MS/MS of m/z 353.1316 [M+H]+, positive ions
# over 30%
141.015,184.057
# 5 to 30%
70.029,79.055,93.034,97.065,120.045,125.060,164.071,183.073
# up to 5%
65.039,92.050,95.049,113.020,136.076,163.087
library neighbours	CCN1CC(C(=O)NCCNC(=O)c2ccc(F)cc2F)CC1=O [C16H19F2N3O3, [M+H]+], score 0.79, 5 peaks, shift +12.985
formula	C17H18F2N2O4
precursor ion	C17H19F2N2O4+
fragments	184.057 C9H8F2NO+; 183.073 C9H9F2N2+; 164.071 C9H10NO2+; 141.015 C7H3F2O+; 125.060 C7H9O2+; 97.065 C6H9O+; 93.034 C6H5O+; 70.029 C3H4NO+
smiles	COC(=O)C12CC(C(=O)NCCNC(=O)c3c(F)cccc3F)(C1)C2
name	methyl 3-({2-[(2,6-difluorophenyl)formamido]ethyl}carbamoyl)bicyclo[1.1.1]pentane-1-carboxylate
instrument	Bruker timsTOF Pro 2
collision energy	40 eV
ccs	187.2
